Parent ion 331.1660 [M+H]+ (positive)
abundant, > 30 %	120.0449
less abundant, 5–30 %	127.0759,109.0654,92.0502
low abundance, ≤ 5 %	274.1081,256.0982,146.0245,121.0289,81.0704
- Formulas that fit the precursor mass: C18H22N2O4 (+2.3 ppm), C16H24F2N2OS (+3.0 ppm), C10H26N4O6S (+4.3 ppm), C8H21ClF2N10 (-6.1 ppm), C12H27ClN2O6 (+9.0 ppm); 48 CHNOPSFCl formulas within 10 ppm
- Neutral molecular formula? C18H22N2O4
- Which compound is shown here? 1-({[4-(cyclopropylcarbamoyl)phenyl]carbamoyl}methyl)cyclopentane-1-carboxylic acid
- Can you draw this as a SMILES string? C1CC1NC(=O)c1ccc(NC(=O)CC2(C(=O)O)CCCC2)cc1
- Instrument: Bruker timsTOF Pro 2
- Which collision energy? 40 eV
- CCS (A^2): 187.1
